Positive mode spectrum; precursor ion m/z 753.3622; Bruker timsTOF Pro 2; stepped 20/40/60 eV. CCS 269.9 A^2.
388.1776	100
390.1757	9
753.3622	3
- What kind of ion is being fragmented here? [2M+Na]+
- If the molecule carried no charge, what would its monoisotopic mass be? 365.1870
- what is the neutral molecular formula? C19H28ClN3O2
